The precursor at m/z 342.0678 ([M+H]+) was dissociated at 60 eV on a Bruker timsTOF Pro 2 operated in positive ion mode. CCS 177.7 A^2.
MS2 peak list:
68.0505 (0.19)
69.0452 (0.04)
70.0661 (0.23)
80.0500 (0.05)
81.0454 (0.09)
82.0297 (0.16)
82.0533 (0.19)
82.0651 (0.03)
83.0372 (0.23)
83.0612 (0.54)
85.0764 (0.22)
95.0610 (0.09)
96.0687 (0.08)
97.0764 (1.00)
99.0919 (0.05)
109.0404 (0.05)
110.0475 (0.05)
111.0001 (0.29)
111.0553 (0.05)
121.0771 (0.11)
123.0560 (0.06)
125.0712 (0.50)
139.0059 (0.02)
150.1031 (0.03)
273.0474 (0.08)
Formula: C14H16ClN3O3S
Groups: tertiary amine; sulfonamide; benzene ring; piperazine; aryl chloride
Smiles: O=S(=O)(c1cccc(Cl)c1)N1CCN(Cc2ccon2)CC1
